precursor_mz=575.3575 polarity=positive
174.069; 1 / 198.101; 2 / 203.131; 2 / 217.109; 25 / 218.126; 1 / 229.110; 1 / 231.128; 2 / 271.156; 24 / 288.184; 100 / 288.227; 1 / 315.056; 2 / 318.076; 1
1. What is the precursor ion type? [2M+H]+
2. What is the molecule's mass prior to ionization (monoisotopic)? 287.1746
3. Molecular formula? C15H21N5O
4. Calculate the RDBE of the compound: 8
5. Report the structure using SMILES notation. Cc1cc(C(=O)N2CCNC(C)(C)C2)c2cnn(C)c2n1
6. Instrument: Bruker timsTOF Pro 2
7. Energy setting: stepped 20/40/60 eV
8. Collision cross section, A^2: 246.9
